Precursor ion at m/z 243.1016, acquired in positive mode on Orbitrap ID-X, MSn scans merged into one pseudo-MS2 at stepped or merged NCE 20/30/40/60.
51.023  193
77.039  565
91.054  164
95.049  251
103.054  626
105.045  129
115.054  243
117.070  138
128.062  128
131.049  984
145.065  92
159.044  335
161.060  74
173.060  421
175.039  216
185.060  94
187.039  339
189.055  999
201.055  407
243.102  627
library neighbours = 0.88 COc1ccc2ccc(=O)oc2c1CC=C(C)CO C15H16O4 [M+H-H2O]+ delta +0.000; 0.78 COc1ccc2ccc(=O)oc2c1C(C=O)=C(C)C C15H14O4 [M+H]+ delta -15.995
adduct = [M+H-H2O]+
neutral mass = 260.1049
candidate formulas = C15H16O4 (+0.1 ppm), C13H18F2OS (+0.9 ppm), C7H18ClFN4O3 (-1.0 ppm), C10H19F3O2S (-3.4 ppm), C12H17FO5 (-4.3 ppm); 10 CHNOPSFCl formulas within 5 ppm
formula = C15H16O4
class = Phenylpropanoids and polyketides > Coumarins and derivatives
np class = Shikimates and Phenylpropanoids > Coumarins > Simple coumarins
smiles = C(c1c(OC)ccc2ccc(=O)oc12)C(O)C(=C)C
name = Auraptenol
